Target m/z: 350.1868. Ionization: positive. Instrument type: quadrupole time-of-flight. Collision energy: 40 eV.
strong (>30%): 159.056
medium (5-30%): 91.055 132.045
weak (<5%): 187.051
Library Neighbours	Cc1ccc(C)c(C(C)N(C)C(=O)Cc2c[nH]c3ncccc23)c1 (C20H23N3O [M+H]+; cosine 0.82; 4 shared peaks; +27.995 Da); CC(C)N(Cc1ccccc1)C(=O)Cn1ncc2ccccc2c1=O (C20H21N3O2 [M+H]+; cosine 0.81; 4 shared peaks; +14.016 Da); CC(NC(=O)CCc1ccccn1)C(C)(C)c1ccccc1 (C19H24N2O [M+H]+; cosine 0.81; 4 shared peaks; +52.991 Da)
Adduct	[M+H]+
Formula	C21H23N3O2
Smiles	C(C)(CC)N(Cc1ccccc1)C(=O)Cn1ncc2ccccc2c1=O
